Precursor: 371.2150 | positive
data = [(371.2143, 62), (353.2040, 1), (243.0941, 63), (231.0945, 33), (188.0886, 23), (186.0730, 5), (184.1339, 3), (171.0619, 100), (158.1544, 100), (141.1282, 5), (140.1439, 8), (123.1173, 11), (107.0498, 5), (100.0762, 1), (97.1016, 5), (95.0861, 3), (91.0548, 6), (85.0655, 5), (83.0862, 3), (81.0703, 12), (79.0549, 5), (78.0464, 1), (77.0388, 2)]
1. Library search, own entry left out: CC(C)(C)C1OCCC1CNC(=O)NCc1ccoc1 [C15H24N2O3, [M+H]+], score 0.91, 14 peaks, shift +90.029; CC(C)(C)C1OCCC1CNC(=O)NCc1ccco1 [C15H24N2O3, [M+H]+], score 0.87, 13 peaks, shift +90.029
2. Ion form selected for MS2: [M+H]+
3. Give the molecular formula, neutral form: C19H28F2N2O3
4. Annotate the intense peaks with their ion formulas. 243.0941 C11H13F2N2O2+; 231.0945 C10H13F2N2O2+; 188.0886 C9H12F2NO+; 171.0619 C9H9F2O+; 158.1544 C9H20NO+; 140.1439 C9H18N+; 123.1173 C9H15+; 81.0703 C6H9+
5. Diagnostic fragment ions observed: 91.0548 = benzyl/tropylium
6. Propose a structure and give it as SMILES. CC(C)(C)C1OCCC1CNC(=O)NCc1cccc(OCC(F)F)c1
7. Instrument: Bruker timsTOF Pro 2
8. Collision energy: stepped 20/40/60 eV
9. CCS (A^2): 186.2
